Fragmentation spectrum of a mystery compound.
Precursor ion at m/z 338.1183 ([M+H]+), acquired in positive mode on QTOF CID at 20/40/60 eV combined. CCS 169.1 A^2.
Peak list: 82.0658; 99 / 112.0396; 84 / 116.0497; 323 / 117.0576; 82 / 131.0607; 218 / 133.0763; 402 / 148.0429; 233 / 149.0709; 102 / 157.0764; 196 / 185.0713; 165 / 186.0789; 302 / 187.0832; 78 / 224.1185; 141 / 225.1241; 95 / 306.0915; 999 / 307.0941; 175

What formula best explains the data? C15H19N3O4S. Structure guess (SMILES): COCc1ccccc1-c1noc(CC2CNCCS2(=O)=O)n1.
